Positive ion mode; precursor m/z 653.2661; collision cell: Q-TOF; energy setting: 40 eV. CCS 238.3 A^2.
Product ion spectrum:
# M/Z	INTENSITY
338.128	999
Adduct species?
[2M+Na]+
What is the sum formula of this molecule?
C17H18FN3O2
Proposed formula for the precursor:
C34H36F2N6NaO4+
